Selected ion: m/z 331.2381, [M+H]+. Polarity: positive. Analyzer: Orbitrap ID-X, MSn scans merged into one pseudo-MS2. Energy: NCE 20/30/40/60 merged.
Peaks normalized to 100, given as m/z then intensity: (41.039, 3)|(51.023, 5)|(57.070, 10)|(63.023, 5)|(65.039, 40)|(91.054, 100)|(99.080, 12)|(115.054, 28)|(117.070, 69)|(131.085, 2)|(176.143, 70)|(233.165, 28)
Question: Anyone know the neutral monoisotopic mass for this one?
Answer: 330.2307
Question: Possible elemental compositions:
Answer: C20H30N2O2 (+0.3 ppm), C10H28F2N8O2 (+1.5 ppm), C13H30N8S (-1.8 ppm), C17H31FN2O3 (-3.2 ppm), C15H30F4N2O (+4.2 ppm); 8 CHNOPSFCl formulas within 5 ppm
Question: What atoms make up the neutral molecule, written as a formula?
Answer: C20H30N2O2
Question: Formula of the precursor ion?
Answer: C20H31N2O2+
Question: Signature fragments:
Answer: 91.054 = benzyl/tropylium, 57.070 = butyl cation
Question: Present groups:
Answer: amide; benzene ring; pyrrolidine
Question: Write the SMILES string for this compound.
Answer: C(=O)(CNC(=O)CC(C)(C)C)N1CCCC1CCc1ccccc1
